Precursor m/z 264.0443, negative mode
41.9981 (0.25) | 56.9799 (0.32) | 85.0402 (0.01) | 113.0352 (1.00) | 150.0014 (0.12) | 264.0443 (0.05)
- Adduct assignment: [M-H]-
- Which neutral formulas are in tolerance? C9H13FNO5P (+0.1 ppm), C6H12ClN7OS (+1.2 ppm), C11H11N3O3S (-2.0 ppm), C8H9F2N3O5 (+2.1 ppm), C19H7NO (-4.5 ppm); 20 CHNOPSFCl formulas within 5 ppm
- Determine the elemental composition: C11H11N3O3S
- Can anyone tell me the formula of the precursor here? C11H10N3O3S-
- Diagnostic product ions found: 41.9981 = cyanate
- Candidate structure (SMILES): CNC(=O)CNC(=O)c1cnc(-c2ccco2)s1
- MS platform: Orbitrap ID-X
- Collision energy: NCE 15/20/60 merged
